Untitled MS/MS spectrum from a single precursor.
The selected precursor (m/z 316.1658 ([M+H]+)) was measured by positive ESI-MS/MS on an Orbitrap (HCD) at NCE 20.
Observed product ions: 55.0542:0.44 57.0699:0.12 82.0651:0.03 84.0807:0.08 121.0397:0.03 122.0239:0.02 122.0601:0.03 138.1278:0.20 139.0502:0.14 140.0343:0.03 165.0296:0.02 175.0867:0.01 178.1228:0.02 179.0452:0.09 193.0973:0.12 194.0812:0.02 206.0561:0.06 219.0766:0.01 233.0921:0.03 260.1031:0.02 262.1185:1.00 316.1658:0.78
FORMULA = C17H21N3O3
SMILES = CC(C)(C)c1cc(NC(=O)c2ccnc(OCC3CC3)c2)on1
